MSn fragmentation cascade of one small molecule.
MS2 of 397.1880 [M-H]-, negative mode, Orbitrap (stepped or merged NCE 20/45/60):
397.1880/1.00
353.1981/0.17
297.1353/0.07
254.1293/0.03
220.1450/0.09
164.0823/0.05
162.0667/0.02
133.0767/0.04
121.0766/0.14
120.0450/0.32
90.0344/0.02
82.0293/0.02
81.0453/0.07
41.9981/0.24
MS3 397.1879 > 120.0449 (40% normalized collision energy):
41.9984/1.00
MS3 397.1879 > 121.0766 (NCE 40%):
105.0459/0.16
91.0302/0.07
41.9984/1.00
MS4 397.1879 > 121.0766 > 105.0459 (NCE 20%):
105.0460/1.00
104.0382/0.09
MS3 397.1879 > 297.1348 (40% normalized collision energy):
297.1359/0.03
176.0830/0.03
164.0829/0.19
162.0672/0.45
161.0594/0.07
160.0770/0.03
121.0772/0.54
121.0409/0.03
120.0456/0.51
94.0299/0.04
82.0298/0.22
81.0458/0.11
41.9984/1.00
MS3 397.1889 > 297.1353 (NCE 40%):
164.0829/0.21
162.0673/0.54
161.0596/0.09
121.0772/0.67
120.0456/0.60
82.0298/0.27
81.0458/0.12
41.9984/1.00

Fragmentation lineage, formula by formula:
C21H25N4O4- -(C14H19N3O3)-> C7H6NO-
C21H25N4O4- -(C14H16N2O4)-> C7H9N2- -(CH4)-> C6H5N2-
C21H25N4O4- -(C5H8O2)-> C16H17N4O2-
C21H25N4O4- -(C5H8O2)-> C16H17N4O2-
formula: C21H26N4O4
smiles: C(=O)(NCC1CC(=O)N(C(C)(C)C)C1c1cnn(C)c1)c1cccc(C(=O)O)c1
